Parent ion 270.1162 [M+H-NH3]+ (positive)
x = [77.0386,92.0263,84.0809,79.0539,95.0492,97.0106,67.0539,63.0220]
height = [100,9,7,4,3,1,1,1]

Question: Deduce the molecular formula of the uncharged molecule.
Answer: C13H22N2O3S
Question: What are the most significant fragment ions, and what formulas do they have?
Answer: 95.0492 C6H7O+; 92.0263 C6H4O+; 84.0809 C5H10N+; 79.0539 C6H7+; 77.0386 C6H5+
Question: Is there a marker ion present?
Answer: 77.0386 = phenyl
Question: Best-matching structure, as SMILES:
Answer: CCC(N)(CC)CNS(=O)(=O)c1ccccc1OC
Question: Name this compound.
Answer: N-(2-amino-2-ethylbutyl)-2-methoxybenzene-1-sulfonamide
Question: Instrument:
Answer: Bruker timsTOF Pro 2
Question: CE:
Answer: 60 eV
Question: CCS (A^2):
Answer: 157.2
